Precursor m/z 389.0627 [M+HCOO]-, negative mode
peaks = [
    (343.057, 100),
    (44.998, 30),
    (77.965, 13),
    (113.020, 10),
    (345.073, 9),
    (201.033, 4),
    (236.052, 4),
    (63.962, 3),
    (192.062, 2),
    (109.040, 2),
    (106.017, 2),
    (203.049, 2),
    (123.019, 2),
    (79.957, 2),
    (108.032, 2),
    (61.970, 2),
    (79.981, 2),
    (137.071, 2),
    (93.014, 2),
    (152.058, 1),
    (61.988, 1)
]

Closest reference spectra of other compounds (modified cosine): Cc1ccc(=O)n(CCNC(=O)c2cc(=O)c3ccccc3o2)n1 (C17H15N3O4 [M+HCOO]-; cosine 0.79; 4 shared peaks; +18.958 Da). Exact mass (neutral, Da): 344.0642. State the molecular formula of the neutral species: C14H14F2N2O4S. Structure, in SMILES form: CCN1C=C(C(=O)OCc2cc(F)cc(F)c2)C(C)=NS1(=O)=O. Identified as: 3,5-DIFLUOROBENZYL 2-ETHYL-5-METHYL-2H-1,2,6-THIADIAZINE-4-CARBOXYLATE 1,1-DIOXIDE. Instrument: Orbitrap ID-X. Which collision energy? NCE 15/20/60 merged.
